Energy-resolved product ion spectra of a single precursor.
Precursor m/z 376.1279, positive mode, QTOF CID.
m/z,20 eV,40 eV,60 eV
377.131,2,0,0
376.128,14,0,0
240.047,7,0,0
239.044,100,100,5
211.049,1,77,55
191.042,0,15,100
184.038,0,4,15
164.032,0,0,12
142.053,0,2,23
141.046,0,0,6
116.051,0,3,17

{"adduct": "[M+H]+", "formula": "C19H16F3N3O2", "smiles": "COc1ccc(C)cc1NC(=O)c1cccc(-n2ccc(C(F)(F)F)n2)c1"}
